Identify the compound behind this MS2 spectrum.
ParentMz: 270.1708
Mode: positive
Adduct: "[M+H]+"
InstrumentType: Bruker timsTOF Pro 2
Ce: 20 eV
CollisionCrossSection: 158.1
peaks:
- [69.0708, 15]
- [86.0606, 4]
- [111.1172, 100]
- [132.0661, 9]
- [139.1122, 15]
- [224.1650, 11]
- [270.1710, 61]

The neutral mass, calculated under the [M+H]+ assumption, is 270.1708 - 1.0073 = 269.1635 Da.
11 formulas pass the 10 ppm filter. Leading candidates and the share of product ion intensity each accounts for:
C14H23NO4 +3.0 ppm, 90%
C12H25F2NOS +3.8 ppm, 67%
C12H20FN5O -6.2 ppm, 77%
C8H24N5O3P +6.9 ppm, 73%
Most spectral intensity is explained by C14H23NO4; it sits at +3.0 ppm with RDBE 4.
Annotated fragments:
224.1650 C13H22NO2+, loss of formic acid (or H2O + CO) (CH2O2)
139.1122 C9H15O+, loss of C5H9NO3
132.0661 C5H10NO3+, loss of C9H14O
111.1172 C8H15+, loss of C6H9NO4
69.0708 C5H9+, loss of C9H15NO4
The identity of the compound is CC(C)CC1(C(=O)N2CCOC(C(=O)O)C2)CCC1, formula C14H23NO4.
